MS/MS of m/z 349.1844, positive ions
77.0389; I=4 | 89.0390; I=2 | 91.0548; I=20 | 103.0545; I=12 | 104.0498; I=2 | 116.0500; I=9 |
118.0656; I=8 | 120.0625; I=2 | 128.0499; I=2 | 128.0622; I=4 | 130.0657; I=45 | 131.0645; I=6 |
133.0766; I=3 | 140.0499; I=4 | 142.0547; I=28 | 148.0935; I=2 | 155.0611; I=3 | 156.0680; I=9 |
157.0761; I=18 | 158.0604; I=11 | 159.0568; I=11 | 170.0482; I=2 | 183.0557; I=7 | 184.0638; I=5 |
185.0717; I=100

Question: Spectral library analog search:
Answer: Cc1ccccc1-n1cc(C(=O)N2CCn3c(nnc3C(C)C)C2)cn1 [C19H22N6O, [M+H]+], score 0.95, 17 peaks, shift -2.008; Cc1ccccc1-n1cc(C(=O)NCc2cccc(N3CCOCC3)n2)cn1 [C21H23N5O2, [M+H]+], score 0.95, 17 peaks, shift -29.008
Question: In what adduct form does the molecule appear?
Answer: [M+H]+
Question: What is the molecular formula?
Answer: C18H22F2N4O
Question: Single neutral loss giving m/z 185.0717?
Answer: C7H14F2N2
Question: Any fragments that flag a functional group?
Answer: 77.0389 = phenyl
Question: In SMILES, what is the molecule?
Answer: Cc1ccccc1-n1cc(C(=O)NC2CCN(CC(F)F)CC2)cn1
Question: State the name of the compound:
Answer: N-[1-(2,2-difluoroethyl)piperidin-4-yl]-1-(2-methylphenyl)-1H-pyrazole-4-carboxamide
Question: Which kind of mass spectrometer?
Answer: Bruker timsTOF Pro 2
Question: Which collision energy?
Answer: 60 eV
Question: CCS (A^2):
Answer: 186.4
